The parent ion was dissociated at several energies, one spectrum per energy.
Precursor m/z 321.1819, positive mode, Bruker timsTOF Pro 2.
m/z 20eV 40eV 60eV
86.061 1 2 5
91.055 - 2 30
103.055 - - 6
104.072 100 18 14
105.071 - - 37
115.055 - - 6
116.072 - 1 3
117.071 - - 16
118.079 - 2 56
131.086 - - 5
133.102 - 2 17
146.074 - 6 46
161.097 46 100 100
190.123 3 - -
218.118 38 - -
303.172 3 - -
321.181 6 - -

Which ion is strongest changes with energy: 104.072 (C4H10NO2+) at the low end, 161.097 (C11H13O+) at the high end.
1. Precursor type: [M+H]+
2. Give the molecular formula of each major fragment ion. 218.118 C13H16NO2+, 161.097 C11H13O+, 146.074 C10H10O+, 133.102 C10H13+, 118.079 C9H10+, 117.071 C9H9+, 104.072 C4H10NO2+
3. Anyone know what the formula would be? C17H24N2O4
4. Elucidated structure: CC(C)(C)c1ccc(C(=O)NCC(=O)N2CC(O)C(O)C2)cc1
